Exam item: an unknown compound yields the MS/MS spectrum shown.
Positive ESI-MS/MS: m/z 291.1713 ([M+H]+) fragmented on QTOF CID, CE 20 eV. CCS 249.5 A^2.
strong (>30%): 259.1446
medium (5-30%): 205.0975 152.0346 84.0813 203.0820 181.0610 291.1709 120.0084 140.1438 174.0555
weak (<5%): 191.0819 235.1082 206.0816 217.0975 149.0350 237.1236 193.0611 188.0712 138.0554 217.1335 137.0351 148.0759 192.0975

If [M+H]+ is correct, the neutral compound is 291.1713 - 1.0073 = 290.1640 Da.
16 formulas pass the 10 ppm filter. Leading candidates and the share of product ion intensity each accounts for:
C9H22N8OS +1.0 ppm, 65%
C16H22N2O3 +3.4 ppm, 99%
C11H23ClN6O +6.3 ppm, 82%
C9H19FN8O2 +8.7 ppm, 30%
C16H22N2O3 (+3.4 ppm, RDBE 7) gives the best fit to the product ions.
Taking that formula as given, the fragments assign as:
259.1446 C15H19N2O2+, loss of methanol (CH4O)
205.0975 C11H13N2O2+, loss of C5H10O
203.0820 C11H11N2O2+, loss of C5H12O
152.0346 C7H6NO3+, loss of C9H17N
84.0813 C5H10N+, loss of C11H13NO3
Cleaved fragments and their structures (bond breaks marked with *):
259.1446 *C(=O)c1ccc(C(=O)N(CCC2CC2)CC2CC2)[nH]1
152.0346 *C(=O)c1ccc(C(=O)OC)[nH]1
Structure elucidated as c1(C(=O)N(CCC2CC2)CC2CC2)ccc(C(=O)OC)[nH]1; its formula is C16H22N2O3.
